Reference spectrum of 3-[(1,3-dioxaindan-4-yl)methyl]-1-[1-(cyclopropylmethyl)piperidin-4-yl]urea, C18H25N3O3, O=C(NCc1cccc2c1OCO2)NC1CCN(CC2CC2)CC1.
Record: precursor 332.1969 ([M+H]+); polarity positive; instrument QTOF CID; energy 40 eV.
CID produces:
# Large (above 30% of base peak)
138.1283 [C9H16N+]
# Medium (5-30%)
84.0812 [C5H10N+] 110.0970 [C7H12N+] 127.0875 [C6H11N2O+] 135.0448 [C8H7O2+] 139.0871 [C7H11N2O+] 155.1551 [C9H19N2+] 181.1343 [C10H17N2O+]
# Small (below 5%)
136.1129 [C9H14N+]
CCS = 179.6
